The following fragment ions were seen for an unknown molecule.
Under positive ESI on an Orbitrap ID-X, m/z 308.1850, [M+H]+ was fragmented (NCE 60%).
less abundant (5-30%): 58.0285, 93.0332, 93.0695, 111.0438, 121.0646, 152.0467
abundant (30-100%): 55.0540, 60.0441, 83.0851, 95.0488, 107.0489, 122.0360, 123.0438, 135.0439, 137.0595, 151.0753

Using [M+H]+, the arithmetic 308.1850 - 1.0073 gives 307.1777 Da for M.
Candidates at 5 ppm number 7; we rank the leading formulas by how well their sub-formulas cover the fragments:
C17H25NO4 -2.1 ppm, 100%
C10H22FN7O3 +3.0 ppm, 50%
C11H26N5O3P +1.3 ppm, 44%
C15H27F2NOS -1.4 ppm, 42%
C10H25N7O2S -4.3 ppm, 41%
Most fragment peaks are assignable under C17H25NO4, so it is kept (-2.1 ppm, RDBE 6).
Observed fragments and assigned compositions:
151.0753 C9H11O2+, loss of C8H15NO2
137.0595 C8H9O2+, loss of C9H17NO2
135.0439 C8H7O2+, loss of C9H19NO2
123.0438 C7H7O2+, loss of C10H19NO2
122.0360 C7H6O2+, loss of C10H20NO2
107.0489 C7H7O+, loss of C10H19NO3; hydroxybenzyl
95.0488 C6H7O+, loss of C11H19NO3
60.0441 C2H6NO+, loss of C15H20O3
55.0540 C4H7+, loss of C13H19NO4
Thus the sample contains N-cyclohexyl-2-[2-ethoxy-4-(hydroxymethyl)phenoxy]acetamide (C17H25NO4), drawn as CCOc1cc(CO)ccc1OCC(=O)NC1CCCCC1.
